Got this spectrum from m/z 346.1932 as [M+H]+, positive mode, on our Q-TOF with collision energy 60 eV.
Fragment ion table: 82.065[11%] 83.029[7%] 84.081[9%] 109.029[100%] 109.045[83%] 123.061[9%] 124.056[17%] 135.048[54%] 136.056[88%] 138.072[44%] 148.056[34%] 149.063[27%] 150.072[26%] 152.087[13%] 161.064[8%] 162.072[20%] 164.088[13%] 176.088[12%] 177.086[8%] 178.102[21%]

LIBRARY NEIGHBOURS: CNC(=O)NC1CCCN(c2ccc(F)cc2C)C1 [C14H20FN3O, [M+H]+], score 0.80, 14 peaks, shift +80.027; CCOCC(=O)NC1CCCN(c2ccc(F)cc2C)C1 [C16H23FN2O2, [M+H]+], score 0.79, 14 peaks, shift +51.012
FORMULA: C19H24FN3O2
DIAGNOSTIC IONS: 109.045 = fluorobenzyl
NAME: N-{[5-fluoro-2-(4-methyl-1,4-diazepan-1-yl)phenyl]methyl}-5-methylfuran-2-carboxamide
SMILES: Cc1ccc(C(=O)NCc2cc(F)ccc2N2CCCN(C)CC2)o1
